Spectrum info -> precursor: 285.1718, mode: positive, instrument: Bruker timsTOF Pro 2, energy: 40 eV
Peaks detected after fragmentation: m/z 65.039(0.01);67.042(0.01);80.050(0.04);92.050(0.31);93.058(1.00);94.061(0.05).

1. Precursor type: [M+H]+
2. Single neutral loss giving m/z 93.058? C10H14N3O
3. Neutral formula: C16H20N4O
4. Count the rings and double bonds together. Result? 9
5. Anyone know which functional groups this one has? nitrile; pyridine; pyrazole
6. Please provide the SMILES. CC(C)(C)c1nn(Cc2cccnc2)c(O)c1CCC#N
